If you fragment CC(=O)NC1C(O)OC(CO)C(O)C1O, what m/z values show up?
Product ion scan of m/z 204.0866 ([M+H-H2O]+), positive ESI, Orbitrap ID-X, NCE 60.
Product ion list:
84.0442: 100 (C4H6NO+), 96.0443: 78 (C5H6NO+), 43.0178: 44 (C2H3O+), 53.0385: 35 (C4H5+), 69.0333: 34 (C4H5O+), 81.0333: 30 (C5H5O+), 70.0649: 28 (C4H8N+), 98.0599: 27 (C5H8NO+), 68.0493: 27 (C4H6N+), 56.0493: 26 (C3H6N+), 80.0493: 25 (C5H6N+), 97.0283: 20 (C5H5O2+)
